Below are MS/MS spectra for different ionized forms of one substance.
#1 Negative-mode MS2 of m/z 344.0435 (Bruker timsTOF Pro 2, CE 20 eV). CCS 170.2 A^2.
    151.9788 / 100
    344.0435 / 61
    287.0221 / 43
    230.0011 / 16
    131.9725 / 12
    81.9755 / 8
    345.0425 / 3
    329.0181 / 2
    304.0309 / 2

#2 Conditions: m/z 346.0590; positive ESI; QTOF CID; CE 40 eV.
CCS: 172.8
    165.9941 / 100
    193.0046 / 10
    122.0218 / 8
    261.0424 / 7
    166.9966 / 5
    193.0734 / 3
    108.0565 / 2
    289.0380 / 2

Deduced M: 345.0508 from 344.0435 as [M-H]-, 345.0517 from 346.0590 as [M+H]+.
Which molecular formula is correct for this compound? C12H10F3N5O2S
Key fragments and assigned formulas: from the [M-H]- precursor, 151.9788 C4HF3NS-, 131.9725 C4F2NS-, 81.9755 C3NS-
Q: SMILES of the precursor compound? Cn1c(=O)c2c(ncn2Cc2nc(C(F)(F)F)cs2)n(C)c1=O
